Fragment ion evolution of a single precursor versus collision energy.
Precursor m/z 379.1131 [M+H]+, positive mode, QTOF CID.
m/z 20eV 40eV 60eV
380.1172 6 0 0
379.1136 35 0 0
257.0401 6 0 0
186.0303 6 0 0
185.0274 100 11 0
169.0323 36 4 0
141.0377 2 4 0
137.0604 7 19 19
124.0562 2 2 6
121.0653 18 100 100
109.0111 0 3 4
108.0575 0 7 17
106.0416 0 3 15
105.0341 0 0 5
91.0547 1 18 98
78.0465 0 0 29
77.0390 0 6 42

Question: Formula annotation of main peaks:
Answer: 169.0323 C8H9O2S+; 121.0653 C8H9O+; 108.0575 C7H8O+; 106.0416 C7H6O+; 91.0547 C7H7+; 78.0465 C6H6+; 77.0390 C6H5+
Question: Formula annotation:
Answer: C18H19FN2O4S
Question: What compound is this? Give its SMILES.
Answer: COc1ccc(S(=O)(=O)NC2CCN(c3ccccc3F)C2=O)c(C)c1
Question: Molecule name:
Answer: N-[1-(2-fluorophenyl)-2-oxopyrrolidin-3-yl]-4-methoxy-2-methylbenzene-1-sulfonamide
